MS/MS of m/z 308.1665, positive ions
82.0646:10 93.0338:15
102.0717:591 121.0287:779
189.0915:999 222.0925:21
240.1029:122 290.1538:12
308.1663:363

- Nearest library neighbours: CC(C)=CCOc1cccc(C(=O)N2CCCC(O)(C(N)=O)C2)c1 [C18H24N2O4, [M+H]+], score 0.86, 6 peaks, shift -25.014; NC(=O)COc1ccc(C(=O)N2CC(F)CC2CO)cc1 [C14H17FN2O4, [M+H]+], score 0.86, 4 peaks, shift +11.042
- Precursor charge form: [M+H]+
- Identify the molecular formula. C17H22FNO3
- Neutral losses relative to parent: C5H8 (isoprene (C5H8)) to 240.1029
- Putative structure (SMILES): CC(C)=CCOc1cccc(C(=O)N2CC(F)CC2CO)c1
- Instrument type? Bruker timsTOF Pro 2
- CE: 20 eV
- CCS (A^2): 178.1
